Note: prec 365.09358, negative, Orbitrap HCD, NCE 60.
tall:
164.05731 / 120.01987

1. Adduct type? [M+Cl]-
2. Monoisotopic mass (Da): 330.1241
3. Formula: C15H15FN6O2
4. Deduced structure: CCn1nnc2c(=O)n(CC(=O)NCc3ccc(F)cc3)cnc21
